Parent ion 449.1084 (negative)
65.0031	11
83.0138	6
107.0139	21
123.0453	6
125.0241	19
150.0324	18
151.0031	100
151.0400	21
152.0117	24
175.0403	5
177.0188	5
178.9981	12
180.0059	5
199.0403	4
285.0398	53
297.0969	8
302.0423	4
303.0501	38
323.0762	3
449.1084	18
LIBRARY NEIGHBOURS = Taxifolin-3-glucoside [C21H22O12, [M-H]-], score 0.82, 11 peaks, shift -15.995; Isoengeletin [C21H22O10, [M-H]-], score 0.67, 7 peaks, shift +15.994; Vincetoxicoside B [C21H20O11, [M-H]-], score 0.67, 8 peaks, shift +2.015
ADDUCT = [M-H]-
FORMULA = C21H22O11
PRECURSOR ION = C21H21O11-
FRAGMENTS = 303.0501 C15H11O7-; 285.0398 C15H9O6-; 152.0117 C7H4O4-; 151.0400 C8H7O3-; 151.0031 C7H3O4-; 150.0324 C8H6O3-; 125.0241 C6H5O3-; 107.0139 C6H3O2-
CLASS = Phenylpropanoids and polyketides > Flavonoids > Flavonoid glycosides
SMILES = CC1OC(OC2C(=O)c3c(O)cc(O)cc3OC2c2ccc(O)c(O)c2)C(O)C(O)C1O
REPORTED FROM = Smilax glabra, Vitis vinifera, Hypericum perforatum and others
INSTRUMENT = Orbitrap ID-X
COLLISION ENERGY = merged NCE 20/30/60
